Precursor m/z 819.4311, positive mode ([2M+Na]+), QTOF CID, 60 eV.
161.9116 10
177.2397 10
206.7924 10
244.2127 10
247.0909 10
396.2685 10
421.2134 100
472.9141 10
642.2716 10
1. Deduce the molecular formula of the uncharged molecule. C23H30N2O4
2. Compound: 2-(3,4-dimethoxyphenyl)-2-ethyl-1-[3-(pyridin-3-yloxy)pyrrolidin-1-yl]butan-1-one
3. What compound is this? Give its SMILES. CCC(CC)(C(=O)N1CCC(Oc2cccnc2)C1)c1ccc(OC)c(OC)c1
